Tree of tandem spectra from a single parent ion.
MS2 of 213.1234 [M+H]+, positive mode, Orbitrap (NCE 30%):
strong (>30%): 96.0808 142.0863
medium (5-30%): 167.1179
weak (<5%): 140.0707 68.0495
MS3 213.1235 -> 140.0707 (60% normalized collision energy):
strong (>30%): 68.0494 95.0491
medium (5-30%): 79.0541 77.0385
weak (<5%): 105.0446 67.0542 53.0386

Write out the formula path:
C10H17N2O3+ -(C3H7NO)-> C7H10NO2+
Suggest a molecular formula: C10H16N2O3. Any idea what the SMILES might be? CCNC(=O)N1C2CCC(C2)C1C(=O)O.
